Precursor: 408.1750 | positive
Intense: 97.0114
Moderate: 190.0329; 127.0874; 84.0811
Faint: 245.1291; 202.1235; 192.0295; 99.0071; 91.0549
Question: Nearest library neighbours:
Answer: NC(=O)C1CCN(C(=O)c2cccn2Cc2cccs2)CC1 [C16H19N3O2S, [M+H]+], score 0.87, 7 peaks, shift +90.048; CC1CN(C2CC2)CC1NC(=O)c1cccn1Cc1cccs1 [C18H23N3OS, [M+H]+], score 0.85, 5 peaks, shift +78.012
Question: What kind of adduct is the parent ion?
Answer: [M+H]+
Question: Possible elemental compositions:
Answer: C23H25N3O2S (+2.4 ppm), C18H31FNO4PS (-4.5 ppm), C13H20F3N9O3 (+8.8 ppm); 131 CHNOPSFCl formulas within 10 ppm
Question: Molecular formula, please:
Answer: C23H25N3O2S
Question: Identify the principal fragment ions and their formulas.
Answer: 190.0329 C10H8NOS+, 127.0874 C6H11N2O+, 97.0114 C5H5S+
Question: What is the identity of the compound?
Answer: N-[1-(2-phenylacetyl)piperidin-3-yl]-1-[(thiophen-2-yl)methyl]-1H-pyrrole-2-carboxamide
Question: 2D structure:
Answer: O=C(NC1CCCN(C(=O)Cc2ccccc2)C1)c1cccn1Cc1cccs1
Question: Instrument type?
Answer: Bruker timsTOF Pro 2
Question: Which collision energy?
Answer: 40 eV
Question: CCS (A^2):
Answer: 189.2
